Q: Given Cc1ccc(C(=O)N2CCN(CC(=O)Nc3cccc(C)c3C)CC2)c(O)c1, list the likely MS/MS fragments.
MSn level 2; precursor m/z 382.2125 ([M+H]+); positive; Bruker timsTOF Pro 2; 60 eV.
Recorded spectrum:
(70.0661 6) C4H8N+; (77.0396 18) C6H5+; (79.0552 7) C6H7+; (84.0694 4) C4H8N2+; (99.0926 49) C5H11N2+;
(107.0499 22) C7H7O+; (135.0450 100) C8H7O2+
Ion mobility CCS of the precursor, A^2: 202.4
